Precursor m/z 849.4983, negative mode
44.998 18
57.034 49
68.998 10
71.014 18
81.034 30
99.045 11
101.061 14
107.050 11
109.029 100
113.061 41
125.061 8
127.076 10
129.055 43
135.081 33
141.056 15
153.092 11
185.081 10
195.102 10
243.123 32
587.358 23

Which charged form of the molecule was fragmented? [M+HCOO]-
State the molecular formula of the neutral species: C45H72O12
Give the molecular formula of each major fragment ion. 135.081 C9H11O-; 129.055 C6H9O3-; 113.061 C6H9O2-; 109.029 C6H5O2-; 57.034 C3H5O-
Biosynthetic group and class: Polyketides; Macrolides
Give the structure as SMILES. CCC1C=CC=CCC(C)C(O)C(C)(O)C(=O)C(C)C(O)C(C)C(=O)C(C)C(O)C(C)C=CC(=O)OC2C(C)C(CC1)OC1(OC(CC(C)O)C(C)CC1=O)C2C
Name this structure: Oligomycin B
Known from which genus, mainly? Streptomyces
MS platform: Orbitrap ID-X, MSn scans merged into one pseudo-MS2
Collision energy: NCE 15/20/40/60 merged
